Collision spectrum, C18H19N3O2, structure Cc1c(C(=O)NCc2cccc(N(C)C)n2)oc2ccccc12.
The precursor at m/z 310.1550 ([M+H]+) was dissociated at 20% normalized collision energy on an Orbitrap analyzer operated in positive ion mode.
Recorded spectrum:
310.155 <100>, 135.092 <12>, 153.102 <7>, 178.098 <4>, 267.150 <3>
159.045 <2>
